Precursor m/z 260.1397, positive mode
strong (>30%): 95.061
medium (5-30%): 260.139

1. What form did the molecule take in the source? [M+H]+
2. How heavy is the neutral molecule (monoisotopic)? 259.1321
3. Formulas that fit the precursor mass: C7H17N9S (-1.3 ppm), C14H17N3O2 (+1.3 ppm), C13H22ClNO2 (-5.7 ppm); 12 CHNOPSFCl formulas within 10 ppm
4. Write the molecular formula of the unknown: C14H17N3O2
5. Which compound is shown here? 2-({methyl[(1-methyl-1H-pyrazol-4-yl)methyl]amino}methyl)benzoic acid
6. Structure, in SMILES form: CN(Cc1cnn(C)c1)Cc1ccccc1C(=O)O
7. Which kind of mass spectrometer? Bruker timsTOF Pro 2
8. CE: 20 eV
9. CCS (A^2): 157.1
